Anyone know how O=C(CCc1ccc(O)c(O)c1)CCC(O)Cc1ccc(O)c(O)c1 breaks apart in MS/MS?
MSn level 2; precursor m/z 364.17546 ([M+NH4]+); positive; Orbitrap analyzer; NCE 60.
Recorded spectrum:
major (over 30%)	131.04897 [C9H7O+]; 123.04382 [C7H7O2+]
moderate (5 to 30%)	149.05957 [C9H9O2+]; 145.06474 [C10H9O+]; 103.05395 [C8H7+]
minor (up to 5%)	165.05443 [C9H9O3+]; 137.05980 [C8H9O2+]; 121.06454 [C8H9O+]; 117.06969 [C9H9+]; 57.06970 [C4H9+]
